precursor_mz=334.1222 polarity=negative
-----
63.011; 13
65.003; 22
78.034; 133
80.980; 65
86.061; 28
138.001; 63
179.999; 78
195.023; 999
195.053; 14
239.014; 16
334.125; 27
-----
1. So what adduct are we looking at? [M-H]-
2. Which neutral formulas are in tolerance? C9H15F6N7 (+0.5 ppm), C17H22NO4P (+2.5 ppm), C16H21N3O3S (-2.6 ppm); 31 CHNOPSFCl formulas within 5 ppm
3. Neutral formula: C16H21N3O3S
4. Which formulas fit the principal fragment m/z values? 195.023 C8H7N2O2S-, 179.999 C7H4N2O2S-, 78.034 C5H4N-
5. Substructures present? amide, thiophene, pyrimidine
6. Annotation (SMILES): Cn1c(=O)c2cc(C(=O)NC3CCCCCC3)sc2n(C)c1=O
7. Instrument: Orbitrap ID-X
8. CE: stepped or merged NCE 20/30/60
